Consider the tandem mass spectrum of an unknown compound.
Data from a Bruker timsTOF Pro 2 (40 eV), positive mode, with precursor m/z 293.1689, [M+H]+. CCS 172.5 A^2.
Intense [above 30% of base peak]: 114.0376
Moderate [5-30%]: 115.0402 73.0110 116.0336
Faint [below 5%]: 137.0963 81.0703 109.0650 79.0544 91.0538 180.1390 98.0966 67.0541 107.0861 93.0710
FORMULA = C16H24N2OS
NAME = N-[1-(2,4-dimethyl-1,3-thiazol-5-yl)ethyl]-4-oxaspiro[bicyclo[3.2.0]heptane-6,1'-cyclobutan]-7-amine
SMILES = Cc1nc(C)c(C(C)NC2C3CCOC3C23CCC3)s1
